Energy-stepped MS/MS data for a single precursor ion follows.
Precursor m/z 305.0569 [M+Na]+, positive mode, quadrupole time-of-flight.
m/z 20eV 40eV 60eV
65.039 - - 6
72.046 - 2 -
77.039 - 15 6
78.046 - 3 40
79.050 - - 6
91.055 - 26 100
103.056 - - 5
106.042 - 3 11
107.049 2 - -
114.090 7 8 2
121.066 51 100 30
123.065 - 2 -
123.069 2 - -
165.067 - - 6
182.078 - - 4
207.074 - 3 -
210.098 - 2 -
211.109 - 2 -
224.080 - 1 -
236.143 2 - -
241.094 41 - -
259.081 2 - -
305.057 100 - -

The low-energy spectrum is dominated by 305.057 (C12H14N2NaO4S+), the high-energy spectrum by 91.055 (C7H7+).
{"formula": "C12H14N2O4S", "smiles": "COc1cccc(CS(=O)(=O)Nc2cc(C)on2)c1"}
